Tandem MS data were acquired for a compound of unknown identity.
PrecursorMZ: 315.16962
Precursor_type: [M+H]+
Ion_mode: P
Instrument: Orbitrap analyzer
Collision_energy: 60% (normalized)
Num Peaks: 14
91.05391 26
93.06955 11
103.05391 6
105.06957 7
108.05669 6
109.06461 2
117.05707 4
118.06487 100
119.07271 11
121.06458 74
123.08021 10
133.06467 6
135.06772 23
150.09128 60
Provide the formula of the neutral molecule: C18H22N2O3
Translate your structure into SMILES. COc1ccccc1C(CNC(=O)Nc1cccc(C)c1)OC
